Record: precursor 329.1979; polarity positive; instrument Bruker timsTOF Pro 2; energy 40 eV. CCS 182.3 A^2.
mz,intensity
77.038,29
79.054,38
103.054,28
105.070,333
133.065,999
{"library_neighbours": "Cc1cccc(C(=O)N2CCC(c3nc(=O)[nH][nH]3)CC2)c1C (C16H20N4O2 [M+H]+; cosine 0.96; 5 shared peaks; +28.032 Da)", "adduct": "[M+H]+", "formula": "C18H24N4O2", "smiles": "Cc1ccc(C(=O)NC2CCCCC2n2cc(CO)nn2)c(C)c1"}
